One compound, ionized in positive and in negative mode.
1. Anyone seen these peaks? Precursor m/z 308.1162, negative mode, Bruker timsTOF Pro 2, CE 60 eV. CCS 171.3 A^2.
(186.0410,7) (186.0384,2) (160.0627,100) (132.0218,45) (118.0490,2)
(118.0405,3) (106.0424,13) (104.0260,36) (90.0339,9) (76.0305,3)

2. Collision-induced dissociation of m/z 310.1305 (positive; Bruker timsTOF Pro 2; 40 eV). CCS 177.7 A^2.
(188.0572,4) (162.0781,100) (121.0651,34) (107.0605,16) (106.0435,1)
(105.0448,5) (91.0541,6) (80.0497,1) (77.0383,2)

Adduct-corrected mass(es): 309.1235 from 308.1162 as [M-H]-; 309.1232 from 310.1305 as [M+H]+.
1. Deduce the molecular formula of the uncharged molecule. C16H15N5O2
2. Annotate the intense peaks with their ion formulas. from the [M-H]- precursor, 186.0410 C8H4N5O-; 160.0627 C7H6N5-
3. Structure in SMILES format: COc1cccc(CC(=O)Nc2nnc(-c3ccccn3)[nH]2)c1
